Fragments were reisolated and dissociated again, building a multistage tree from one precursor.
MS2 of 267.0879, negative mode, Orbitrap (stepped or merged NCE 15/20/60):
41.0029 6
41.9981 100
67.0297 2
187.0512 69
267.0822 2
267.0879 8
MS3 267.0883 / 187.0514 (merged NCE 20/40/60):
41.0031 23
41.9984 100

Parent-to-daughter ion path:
C14H11N4O2-, minus C4H4N2 gives C10H7N2O2-
adduct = [M-H]-
formula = C14H12N4O2
smiles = O=C(NCc1cnc[nH]1)c1cc(-c2ccccc2)no1
